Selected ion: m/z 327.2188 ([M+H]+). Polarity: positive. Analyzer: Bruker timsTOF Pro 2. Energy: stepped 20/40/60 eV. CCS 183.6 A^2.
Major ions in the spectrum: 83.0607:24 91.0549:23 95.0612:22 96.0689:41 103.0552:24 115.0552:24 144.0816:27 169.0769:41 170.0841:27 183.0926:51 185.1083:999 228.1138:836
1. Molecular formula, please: C19H26N4O
2. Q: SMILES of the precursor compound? CN(CC1CCC1)C(=O)NC(Cc1nccn1C)c1ccccc1
